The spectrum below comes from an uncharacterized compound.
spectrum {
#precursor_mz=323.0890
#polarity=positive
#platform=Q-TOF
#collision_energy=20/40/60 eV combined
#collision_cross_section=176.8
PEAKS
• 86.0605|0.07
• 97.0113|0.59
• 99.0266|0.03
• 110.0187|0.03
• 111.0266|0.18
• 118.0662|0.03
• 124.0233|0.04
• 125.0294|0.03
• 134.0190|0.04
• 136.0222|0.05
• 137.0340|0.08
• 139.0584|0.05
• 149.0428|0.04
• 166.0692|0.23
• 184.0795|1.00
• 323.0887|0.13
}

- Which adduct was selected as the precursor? [M+H]+
- Formula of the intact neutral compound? C15H18N2O2S2
- Resolved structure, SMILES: CC1CN(C(=O)NCc2ccsc2)CC(c2ccsc2)O1
- Name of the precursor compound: 2-methyl-6-(thiophen-3-yl)-N-[(thiophen-3-yl)methyl]morpholine-4-carboxamide
